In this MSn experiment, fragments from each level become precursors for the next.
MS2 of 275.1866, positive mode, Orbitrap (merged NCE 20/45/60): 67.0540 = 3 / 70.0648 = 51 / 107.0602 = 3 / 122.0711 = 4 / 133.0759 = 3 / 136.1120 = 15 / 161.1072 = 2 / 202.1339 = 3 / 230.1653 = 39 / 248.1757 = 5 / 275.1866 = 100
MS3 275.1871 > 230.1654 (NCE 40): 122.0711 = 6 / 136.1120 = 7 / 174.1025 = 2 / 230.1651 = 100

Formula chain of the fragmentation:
C15H23N4O+ -(CH3NO)-> C14H20N3+
Question: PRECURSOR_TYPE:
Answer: [M+H]+
Question: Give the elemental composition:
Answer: C15H22N4O
Question: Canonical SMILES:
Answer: NC(=O)c1cc(N2CCC(C3CCCN3)CC2)ccn1
